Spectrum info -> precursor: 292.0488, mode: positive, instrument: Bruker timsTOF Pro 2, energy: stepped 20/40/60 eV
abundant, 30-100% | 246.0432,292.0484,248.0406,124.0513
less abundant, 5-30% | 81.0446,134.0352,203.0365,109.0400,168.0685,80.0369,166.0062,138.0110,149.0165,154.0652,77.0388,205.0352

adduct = [M+H]+
formula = C13H10ClN3O3
name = 2-(4-chlorophenyl)-2-[(pyridazin-4-yl)formamido]acetic acid
smiles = O=C(O)C(NC(=O)c1ccnnc1)c1ccc(Cl)cc1
